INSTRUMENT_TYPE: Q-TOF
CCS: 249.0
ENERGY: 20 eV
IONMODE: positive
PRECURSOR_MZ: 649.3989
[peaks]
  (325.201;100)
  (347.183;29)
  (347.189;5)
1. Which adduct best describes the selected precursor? [2M+H]+
2. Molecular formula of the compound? C19H24N4O
3. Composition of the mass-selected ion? C38H49N8O2+
4. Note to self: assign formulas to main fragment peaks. 325.201 C19H25N4O+
